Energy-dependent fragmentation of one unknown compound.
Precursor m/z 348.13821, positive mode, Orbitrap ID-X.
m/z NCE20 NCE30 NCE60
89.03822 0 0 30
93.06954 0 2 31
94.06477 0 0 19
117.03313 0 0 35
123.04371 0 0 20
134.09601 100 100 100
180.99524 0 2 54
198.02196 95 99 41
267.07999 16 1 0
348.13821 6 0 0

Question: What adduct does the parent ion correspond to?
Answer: [M+H]+
Question: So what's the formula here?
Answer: C17H21N3O3S
Question: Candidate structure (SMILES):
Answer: Cc1c(C(=O)N2CCCC2c2cccn2C)cccc1S(N)(=O)=O
